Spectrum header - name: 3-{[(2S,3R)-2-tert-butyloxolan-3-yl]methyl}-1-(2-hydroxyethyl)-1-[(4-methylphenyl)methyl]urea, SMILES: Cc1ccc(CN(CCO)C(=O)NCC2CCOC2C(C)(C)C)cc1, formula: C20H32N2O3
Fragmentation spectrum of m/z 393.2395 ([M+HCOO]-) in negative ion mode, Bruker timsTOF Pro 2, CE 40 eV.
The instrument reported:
mz 91.0553 abund 5 C7H7-
mz 144.0799 abund 4 C10H10N-
mz 146.0969 abund 100 C10H12N-
mz 164.1075 abund 9 C10H14NO-
mz 303.2096 abund 10 C18H27N2O2-
mz 317.2243 abund 9 C19H29N2O2-
mz 329.2255 abund 6 C20H29N2O2-
mz 347.2282 abund 8
mz 347.2384 abund 2
Collision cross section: 204.5
